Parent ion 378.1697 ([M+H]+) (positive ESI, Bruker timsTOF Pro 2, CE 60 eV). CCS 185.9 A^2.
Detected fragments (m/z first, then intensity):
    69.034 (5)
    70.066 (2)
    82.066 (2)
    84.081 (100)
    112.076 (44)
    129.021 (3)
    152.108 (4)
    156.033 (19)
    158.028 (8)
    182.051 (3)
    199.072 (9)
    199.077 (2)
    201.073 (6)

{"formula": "C18H24ClN5O2", "smiles": "c1ncnc(N2CCN(C(=O)C3CCCN(C(=O)C4CC4)C3)CC2)c1Cl"}
